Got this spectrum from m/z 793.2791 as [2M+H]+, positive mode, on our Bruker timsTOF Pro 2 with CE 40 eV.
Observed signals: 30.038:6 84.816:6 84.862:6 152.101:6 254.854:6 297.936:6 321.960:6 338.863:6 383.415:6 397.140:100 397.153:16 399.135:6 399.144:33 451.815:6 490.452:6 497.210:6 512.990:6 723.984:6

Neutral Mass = 396.1353
Formula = C21H21ClN4O2
Precursor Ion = C42H43Cl2N8O4+
